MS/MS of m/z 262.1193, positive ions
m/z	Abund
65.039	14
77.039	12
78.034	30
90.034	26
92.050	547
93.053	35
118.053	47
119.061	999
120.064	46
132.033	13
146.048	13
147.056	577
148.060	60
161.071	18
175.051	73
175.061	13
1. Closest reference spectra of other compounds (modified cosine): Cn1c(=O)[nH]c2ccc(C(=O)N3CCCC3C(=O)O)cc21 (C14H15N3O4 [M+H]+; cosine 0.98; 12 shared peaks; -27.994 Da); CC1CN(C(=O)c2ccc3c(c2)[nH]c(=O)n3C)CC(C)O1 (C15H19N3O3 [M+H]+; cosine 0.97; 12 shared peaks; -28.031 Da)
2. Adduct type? [M+H]+
3. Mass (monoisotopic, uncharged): 261.1113
4. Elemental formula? C13H15N3O3
5. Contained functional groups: amide, methoxy, benzene ring, imidazole
6. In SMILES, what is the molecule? COC1CN(C(=O)c2ccc3c(c2)[nH]c(=O)n3C)C1
7. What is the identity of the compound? 5-(3-methoxyazetidine-1-carbonyl)-1-methyl-2,3-dihydro-1H-1,3-benzodiazol-2-one
8. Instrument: Bruker timsTOF Pro 2
9. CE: 60 eV
10. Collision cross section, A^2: 160.8
